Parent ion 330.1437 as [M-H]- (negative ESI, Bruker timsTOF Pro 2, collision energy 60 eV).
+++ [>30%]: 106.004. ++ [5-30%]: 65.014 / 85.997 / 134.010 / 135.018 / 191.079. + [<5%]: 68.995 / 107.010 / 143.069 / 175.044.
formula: C15H20F3N3O2
smiles: CC(C)(C)n1ncc(C(=O)NC2C=CC(CO)C2)c1C(F)(F)F
